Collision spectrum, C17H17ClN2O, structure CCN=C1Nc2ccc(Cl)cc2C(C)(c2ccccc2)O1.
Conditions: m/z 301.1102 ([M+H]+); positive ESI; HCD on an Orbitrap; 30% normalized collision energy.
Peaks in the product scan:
46.065 5 C2H8N+
72.044 3 C3H6NO+
103.054 10 C8H7+
128.026 6 C6H7ClN+
152.026 42 C8H7ClN+
195.104 3 C14H13N+
230.073 100 C14H13ClN+
256.052 4 C15H11ClNO+
